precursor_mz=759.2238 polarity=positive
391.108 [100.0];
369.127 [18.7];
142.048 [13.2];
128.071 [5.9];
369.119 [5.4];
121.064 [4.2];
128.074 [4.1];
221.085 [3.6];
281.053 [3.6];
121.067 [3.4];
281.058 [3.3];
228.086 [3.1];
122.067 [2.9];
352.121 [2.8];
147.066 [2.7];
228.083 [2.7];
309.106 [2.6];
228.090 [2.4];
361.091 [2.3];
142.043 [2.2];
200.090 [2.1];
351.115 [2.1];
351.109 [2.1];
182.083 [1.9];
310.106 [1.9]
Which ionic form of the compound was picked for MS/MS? [2M+Na]+
Deduce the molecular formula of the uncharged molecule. C17H18F2N2O5
Peak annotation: 228.086 C10H14NO5+; 142.048 C4H9NNaO3+; 128.071 C6H10NO2+
Structure, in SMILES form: O=C(O)CC1CN(C(=O)C2CC(=O)N(c3ccc(F)cc3F)C2)CCO1
MS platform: Bruker timsTOF Pro 2
Collision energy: 60 eV
CCS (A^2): 251.0
